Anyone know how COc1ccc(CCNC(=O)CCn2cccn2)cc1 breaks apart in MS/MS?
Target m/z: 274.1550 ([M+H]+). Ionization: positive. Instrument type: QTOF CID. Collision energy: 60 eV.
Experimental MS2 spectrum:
69.045, Intensität 9 <C3H5N2+>
77.039, Intensität 82 <C6H5+>
79.055, Intensität 69 <C6H7+>
91.055, Intensität 47 <C7H7+>
92.062, Intensität 9 <C7H8+>
102.047, Intensität 5 <C8H6+>
103.055, Intensität 87 <C8H7+>
105.070, Intensität 100 <C8H9+>
119.050, Intensität 10 <C8H7O+>
120.057, Intensität 40 <C6H6N3+>
135.081, Intensität 43 <C9H11O+>
